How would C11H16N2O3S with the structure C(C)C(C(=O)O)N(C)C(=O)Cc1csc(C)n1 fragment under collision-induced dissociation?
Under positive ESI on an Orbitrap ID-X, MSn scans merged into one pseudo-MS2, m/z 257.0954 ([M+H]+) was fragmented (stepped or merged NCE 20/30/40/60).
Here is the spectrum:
Dominant [over 30%]	72.0806 [C4H10N+]; 70.9948; 211.0902 [C10H15N2OS+]; 112.0214 [C5H6NS+]
Intermediate [5 to 30%]	118.0862 [C5H12NO2+]; 239.0853 [C11H15N2O2S+]; 130.0320; 44.9793; 257.0958 [C11H17N2O3S+]; 140.0164 [C6H6NOS+]; 158.0271
Minor [up to 5%]	57.0572 [C3H7N+]
